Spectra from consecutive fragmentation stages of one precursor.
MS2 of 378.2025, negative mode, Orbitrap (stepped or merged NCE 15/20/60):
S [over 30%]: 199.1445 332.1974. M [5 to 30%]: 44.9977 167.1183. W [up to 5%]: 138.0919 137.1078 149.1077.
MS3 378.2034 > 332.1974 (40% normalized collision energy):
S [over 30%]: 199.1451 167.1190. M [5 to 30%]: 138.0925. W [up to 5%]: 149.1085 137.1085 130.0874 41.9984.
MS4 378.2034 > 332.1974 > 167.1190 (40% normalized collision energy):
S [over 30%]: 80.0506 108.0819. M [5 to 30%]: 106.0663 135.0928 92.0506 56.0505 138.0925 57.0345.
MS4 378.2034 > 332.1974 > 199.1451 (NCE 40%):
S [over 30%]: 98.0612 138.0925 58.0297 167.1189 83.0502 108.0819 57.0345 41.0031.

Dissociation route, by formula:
C19H28N3O5- -(CH2O2)-> C18H26N3O3- -(C9H11NO2)-> C9H15N2O-
C19H28N3O5- -(CH2O2)-> C18H26N3O3- -(C8H7NO)-> C10H19N2O2-
Adduct	[M+HCOO]-
Formula	C18H27N3O3
Smiles	COCC(C)NC(=O)C1CCCN(C(=O)Nc2cccc(C)c2)C1
